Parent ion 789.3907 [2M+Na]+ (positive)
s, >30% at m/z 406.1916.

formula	C22H26FN3O2
precursor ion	C44H52F2N6NaO4+
instrument	Bruker timsTOF Pro 2
collision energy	40 eV
ccs	268.8
